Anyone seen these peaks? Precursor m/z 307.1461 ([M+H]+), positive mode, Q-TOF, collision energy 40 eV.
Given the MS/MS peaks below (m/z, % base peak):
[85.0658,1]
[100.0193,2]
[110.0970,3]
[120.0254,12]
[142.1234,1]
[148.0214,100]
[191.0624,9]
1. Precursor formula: C16H20FN2O3+
2. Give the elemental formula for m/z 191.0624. C10H8FN2O+
3. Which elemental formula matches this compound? C16H19FN2O3
4. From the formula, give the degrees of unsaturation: 8
5. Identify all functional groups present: amide, methoxy, nitrile, benzene ring, aryl fluoride
6. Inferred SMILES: C(=O)(c1ccc(F)c(C#N)c1)N(CCOC)C1CCOC1C
